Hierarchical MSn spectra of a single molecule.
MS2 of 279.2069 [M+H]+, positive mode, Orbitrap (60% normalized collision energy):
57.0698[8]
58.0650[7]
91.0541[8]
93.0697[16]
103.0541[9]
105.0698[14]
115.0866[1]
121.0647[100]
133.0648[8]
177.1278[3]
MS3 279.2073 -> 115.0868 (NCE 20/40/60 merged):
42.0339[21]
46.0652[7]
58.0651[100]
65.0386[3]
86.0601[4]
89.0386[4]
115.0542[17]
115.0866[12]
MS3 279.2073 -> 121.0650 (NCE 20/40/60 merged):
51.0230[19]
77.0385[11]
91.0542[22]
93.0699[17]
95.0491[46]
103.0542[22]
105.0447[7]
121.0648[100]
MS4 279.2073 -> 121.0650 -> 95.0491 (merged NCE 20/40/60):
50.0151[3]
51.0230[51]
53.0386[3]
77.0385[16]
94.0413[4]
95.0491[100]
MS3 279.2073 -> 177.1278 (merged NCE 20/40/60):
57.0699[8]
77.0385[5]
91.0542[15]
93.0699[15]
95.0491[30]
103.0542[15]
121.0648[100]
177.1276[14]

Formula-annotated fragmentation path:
C16H27N2O2+ -(C11H16O)-> C5H11N2O+
C16H27N2O2+ -(C8H18N2O)-> C8H9O+ -(C2H2)-> C6H7O+
C16H27N2O2+ -(C4H10N2O)-> C12H17O+
Q: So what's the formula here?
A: C16H26N2O2
Q: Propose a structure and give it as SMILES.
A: CCCCOc1cccc(CCNCC(=O)N(C)C)c1
Q: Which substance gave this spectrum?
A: Evenamide
